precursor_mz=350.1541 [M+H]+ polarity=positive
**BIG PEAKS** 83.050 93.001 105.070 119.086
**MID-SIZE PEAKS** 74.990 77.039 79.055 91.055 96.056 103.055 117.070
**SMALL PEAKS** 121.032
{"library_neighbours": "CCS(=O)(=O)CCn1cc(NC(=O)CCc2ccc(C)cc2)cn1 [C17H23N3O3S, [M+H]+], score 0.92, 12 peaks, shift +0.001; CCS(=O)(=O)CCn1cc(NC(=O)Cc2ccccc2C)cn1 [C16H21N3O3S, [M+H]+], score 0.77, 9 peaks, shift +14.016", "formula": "C17H23N3O3S", "smiles": "CCS(=O)(=O)CCn1cc(NC(=O)CCc2cccc(C)c2)cn1", "instrument": "Bruker timsTOF Pro 2", "collision_energy": "60 eV", "ccs": "186.4"}
